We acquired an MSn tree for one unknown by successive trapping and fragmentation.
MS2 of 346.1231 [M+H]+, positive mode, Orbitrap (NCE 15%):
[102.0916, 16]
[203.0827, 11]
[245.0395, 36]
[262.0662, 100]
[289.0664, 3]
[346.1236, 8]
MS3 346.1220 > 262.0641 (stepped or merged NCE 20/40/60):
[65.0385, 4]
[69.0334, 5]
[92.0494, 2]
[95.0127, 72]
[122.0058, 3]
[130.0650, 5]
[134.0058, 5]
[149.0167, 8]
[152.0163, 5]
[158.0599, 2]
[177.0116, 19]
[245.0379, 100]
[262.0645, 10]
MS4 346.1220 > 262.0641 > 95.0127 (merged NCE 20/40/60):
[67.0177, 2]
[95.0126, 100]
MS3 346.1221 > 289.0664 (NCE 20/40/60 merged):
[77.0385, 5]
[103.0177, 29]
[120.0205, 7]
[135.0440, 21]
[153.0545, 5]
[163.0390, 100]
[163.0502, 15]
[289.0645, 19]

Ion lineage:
C17H20N3O3S+ -(C5H8O)-> C12H12N3O2S+ -(C7H9N3S)-> C5H3O2+
What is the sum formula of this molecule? C17H19N3O3S
Structure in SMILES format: CCCCC(=O)NC(=S)Nc1cccc(NC(=O)c2ccco2)c1
